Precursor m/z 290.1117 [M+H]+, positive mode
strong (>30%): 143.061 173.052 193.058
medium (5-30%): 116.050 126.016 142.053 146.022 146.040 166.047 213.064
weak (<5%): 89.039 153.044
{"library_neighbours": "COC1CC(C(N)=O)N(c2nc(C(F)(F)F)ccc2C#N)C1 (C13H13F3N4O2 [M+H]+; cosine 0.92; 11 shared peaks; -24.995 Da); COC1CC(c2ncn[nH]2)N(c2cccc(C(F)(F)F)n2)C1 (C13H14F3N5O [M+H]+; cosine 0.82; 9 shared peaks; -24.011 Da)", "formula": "C12H14F3N3O2", "fragments": "213.064 C10H8F3N2+, 146.022 C6H3F3N+, 143.061 C9H7N2+", "smiles": "COC1CC(C(N)=O)N(c2cccc(C(F)(F)F)n2)C1", "instrument": "Bruker timsTOF Pro 2", "collision_energy": "60 eV", "ccs": "154.7"}
